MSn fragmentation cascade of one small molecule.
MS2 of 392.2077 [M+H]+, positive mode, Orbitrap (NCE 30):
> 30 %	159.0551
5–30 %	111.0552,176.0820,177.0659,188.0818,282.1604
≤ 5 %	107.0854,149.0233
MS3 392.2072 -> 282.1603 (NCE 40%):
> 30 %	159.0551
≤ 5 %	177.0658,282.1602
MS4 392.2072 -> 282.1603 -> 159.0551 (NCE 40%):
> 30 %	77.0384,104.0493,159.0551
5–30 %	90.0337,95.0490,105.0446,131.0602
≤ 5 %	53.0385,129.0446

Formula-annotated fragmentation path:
C22H26N5O2+ -(C5H6N2O)-> C17H20N3O+ -(C8H13N)-> C9H7N2O+
What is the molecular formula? C22H25N5O2. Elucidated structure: n1(C)nc(C(=O)N2CC3CCCC3(COc3ncc(C)cn3)C2)c2ccccc21.
